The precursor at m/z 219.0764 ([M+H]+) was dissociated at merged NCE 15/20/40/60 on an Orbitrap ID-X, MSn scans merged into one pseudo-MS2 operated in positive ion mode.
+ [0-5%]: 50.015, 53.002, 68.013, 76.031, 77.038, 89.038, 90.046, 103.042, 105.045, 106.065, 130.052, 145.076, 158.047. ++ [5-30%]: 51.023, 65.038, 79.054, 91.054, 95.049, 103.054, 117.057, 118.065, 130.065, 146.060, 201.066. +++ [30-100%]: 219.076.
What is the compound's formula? C11H10N2O3. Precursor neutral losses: H2O (water) to 201.066. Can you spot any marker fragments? 77.038 = phenyl. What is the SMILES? Cc1ccc(-n2[nH]c(C(=O)O)cc2=O)cc1.
